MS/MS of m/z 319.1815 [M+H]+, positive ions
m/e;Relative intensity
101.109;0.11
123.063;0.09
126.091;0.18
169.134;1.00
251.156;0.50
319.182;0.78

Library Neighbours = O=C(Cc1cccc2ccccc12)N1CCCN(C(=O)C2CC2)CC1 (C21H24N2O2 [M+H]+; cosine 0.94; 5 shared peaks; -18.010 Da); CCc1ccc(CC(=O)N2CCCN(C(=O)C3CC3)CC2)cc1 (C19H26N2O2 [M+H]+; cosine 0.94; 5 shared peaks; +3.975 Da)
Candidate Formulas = C18H23FN2O2 (-0.4 ppm), C16H28FO3P (-5.6 ppm), C12H25F3N2O4 (-7.6 ppm); 24 CHNOPSFCl formulas within 10 ppm
Formula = C18H23FN2O2
Smiles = C1CN(C(=O)CCc2ccc(F)cc2)CCCN1C(=O)C1CC1
Instrument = Bruker timsTOF Pro 2
Collision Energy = 20/40/60 eV combined
Ccs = 250.0
